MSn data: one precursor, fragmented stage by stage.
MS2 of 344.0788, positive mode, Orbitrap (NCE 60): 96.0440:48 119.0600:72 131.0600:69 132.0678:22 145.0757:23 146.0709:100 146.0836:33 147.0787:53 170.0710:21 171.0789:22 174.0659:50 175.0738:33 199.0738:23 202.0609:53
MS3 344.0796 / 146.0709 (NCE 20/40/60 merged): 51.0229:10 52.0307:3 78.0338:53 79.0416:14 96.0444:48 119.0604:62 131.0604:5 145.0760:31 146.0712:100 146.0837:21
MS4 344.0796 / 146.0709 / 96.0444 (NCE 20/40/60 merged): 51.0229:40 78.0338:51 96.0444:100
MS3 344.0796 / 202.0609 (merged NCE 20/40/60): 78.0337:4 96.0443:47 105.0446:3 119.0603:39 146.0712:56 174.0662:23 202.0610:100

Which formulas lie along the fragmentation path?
C17H15ClN3O3+, minus C9H7ClO3 gives C8H8N3+
C17H15ClN3O3+, minus C7H7ClO gives C10H8N3O2+
Question: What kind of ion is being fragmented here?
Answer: [M+H]+
Question: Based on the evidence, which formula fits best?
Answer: C17H14ClN3O3
Question: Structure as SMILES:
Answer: O=C(COc1ccc(Cl)cc1)Nc1c(C)nc2ccccn2c1=O
